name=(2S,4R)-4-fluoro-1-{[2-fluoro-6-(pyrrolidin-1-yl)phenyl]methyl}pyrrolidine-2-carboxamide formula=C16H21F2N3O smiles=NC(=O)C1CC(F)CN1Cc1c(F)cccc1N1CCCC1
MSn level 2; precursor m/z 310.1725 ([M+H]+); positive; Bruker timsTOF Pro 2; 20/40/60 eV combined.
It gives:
intense [>30%]: m/z 178.103 [C11H13FN+]
moderate [5-30%]: m/z 136.056 [C8H7FN+]	109.045 [C7H6F+]
faint [<5%]: m/z 176.087 [C11H11FN+]	148.056 [C9H7FN+]	135.048 [C8H6FN+]
CCS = 163.3
